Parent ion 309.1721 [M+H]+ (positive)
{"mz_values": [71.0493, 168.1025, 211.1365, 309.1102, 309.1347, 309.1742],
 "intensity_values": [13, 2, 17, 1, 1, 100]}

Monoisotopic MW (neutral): 308.1649
Based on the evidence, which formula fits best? C15H21FN4O2
Major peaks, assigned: 71.0493 C4H7O+
Annotated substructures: amide, piperazine, pyrimidine, aryl fluoride
Canonical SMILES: CCc1ncnc(N2CCN(C(=O)C3CCCO3)CC2)c1F
Which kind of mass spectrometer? Orbitrap ID-X
CE: 20% (normalized)
